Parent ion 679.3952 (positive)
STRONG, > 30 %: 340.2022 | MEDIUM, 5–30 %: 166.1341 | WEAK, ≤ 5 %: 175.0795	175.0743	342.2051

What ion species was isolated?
[2M+H]+
Monoisotopic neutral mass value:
339.1947
MolecularFormula:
C20H25N3O2
Identify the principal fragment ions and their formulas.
340.2022 C20H26N3O2+; 166.1341 C9H16N3+
Give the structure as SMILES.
n1[nH]c(C)cc1C1CCCN(C(=O)C2CC2c2ccccc2OC)C1
MS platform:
Bruker timsTOF Pro 2
CE:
40 eV
Collision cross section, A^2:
273.6
